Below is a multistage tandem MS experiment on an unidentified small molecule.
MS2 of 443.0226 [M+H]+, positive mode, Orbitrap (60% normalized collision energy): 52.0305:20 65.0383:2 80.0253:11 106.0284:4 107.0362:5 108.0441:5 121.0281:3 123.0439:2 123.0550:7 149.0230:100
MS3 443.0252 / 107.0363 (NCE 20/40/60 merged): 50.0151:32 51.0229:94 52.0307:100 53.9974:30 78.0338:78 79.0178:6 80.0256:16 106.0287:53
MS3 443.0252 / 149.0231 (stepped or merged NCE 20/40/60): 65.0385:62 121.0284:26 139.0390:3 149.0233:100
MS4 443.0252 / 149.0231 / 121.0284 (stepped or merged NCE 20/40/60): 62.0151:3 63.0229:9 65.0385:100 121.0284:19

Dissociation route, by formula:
C20H16BrN2O5+, minus C14H11BrNO4 gives C6H5NO+
C20H16BrN2O5+, minus C12H11BrN2O2 gives C8H5O3+, minus CO gives C7H5O2+
Q: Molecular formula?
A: C20H15BrN2O5
Q: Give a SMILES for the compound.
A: O=C(NN=Cc1ccc(COc2ccc(Br)cc2)o1)c1ccc2c(c1)OCO2
